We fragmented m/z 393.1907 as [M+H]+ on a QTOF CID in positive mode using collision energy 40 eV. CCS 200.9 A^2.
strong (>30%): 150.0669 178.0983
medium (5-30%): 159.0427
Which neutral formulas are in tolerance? C21H28O7 (-0.2 ppm), C20H23F3N4O (+2.6 ppm), C19H34Cl2N2S (+3.7 ppm), C12H25ClN10O3 (+8.8 ppm); 95 CHNOPSFCl formulas within 10 ppm
What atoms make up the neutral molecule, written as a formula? C20H23F3N4O
Putative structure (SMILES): FC(F)(F)c1ccc(CN(C(=O)Nc2cc(C3CCC3)nn2C)C2CC2)cc1
What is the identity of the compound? 3-(3-cyclobutyl-1-methyl-1H-pyrazol-5-yl)-1-cyclopropyl-1-{[4-(trifluoromethyl)phenyl]methyl}urea
